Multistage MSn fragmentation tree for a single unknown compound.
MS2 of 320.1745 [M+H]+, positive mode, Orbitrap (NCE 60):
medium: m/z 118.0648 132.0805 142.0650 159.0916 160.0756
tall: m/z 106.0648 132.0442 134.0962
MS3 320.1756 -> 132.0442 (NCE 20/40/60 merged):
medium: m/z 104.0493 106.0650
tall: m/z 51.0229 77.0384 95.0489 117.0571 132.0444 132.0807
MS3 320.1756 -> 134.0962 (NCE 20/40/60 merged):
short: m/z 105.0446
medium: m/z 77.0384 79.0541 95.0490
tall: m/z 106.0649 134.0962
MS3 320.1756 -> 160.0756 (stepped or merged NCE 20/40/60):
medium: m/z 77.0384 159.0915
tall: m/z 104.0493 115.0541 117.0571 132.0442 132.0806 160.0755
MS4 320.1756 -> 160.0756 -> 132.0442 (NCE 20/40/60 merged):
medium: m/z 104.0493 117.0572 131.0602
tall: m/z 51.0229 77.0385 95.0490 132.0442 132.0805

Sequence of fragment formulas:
C20H22N3O+ -(C12H16N2)-> C8H6NO+
C20H22N3O+ -(C11H10N2O)-> C9H12N+
C20H22N3O+ -(C10H12N2)-> C10H10NO+ -(C2H4)-> C8H6NO+
Q: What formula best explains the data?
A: C20H21N3O
Q: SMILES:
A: CCn1cc(NC(=O)N2CCCc3ccccc32)c2ccccc21
